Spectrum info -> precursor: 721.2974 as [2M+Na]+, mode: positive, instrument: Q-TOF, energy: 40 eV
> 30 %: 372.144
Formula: C19H19N5O2
